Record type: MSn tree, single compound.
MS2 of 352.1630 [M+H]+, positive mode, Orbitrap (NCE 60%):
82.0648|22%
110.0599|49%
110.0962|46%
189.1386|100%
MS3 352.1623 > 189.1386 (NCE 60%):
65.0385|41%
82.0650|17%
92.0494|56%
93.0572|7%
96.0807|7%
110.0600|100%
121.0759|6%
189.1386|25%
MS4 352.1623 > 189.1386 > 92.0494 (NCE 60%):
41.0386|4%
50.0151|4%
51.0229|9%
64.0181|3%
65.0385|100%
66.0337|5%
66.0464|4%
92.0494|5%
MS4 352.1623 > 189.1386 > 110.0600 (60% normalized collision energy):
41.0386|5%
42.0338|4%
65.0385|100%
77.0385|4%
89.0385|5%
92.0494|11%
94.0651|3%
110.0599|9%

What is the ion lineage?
C18H21F3N3O+ -(C6H4F3NO)-> C12H17N2+ -(C6H11N)-> C6H6N+
Formula: C18H20F3N3O
Smiles: FC(F)(F)c1cccc(OCC2CCN(Cc3ccccn3)CC2)n1
